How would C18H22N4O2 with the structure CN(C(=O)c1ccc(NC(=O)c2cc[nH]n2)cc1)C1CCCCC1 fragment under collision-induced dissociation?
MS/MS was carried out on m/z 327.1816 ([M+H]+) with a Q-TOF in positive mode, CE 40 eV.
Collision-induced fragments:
95.0247 : 999
151.0875 : 924
120.0453 : 714
214.0618 : 342
121.0292 : 203
133.0770 : 148
227.0932 : 105
94.0657 : 88
